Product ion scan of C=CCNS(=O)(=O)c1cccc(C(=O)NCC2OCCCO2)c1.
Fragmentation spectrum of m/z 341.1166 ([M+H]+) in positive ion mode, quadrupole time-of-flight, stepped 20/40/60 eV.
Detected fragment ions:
77.0385:184 [C6H5+] 93.0336:51 104.0255:39 [C7H4O+] 105.0337:594 [C7H5O+] 115.0545:215 117.0575:40 [C8H7N+] 118.0650:33 [C8H8N+] 120.0210:82 121.0286:214 168.9959:459 [C7H5O3S+] 184.0070:43 [C7H6NO3S+] 224.0380:1000 [C10H10NO3S+] 226.0355:62 265.0645:216 [C12H13N2O3S+] 267.0786:138 [C12H15N2O3S+] 268.0736:36 282.0797:200 [C13H16NO4S+] 283.0758:162 [C12H15N2O4S+] 285.0883:78 341.1170:485 [C15H21N2O5S+]
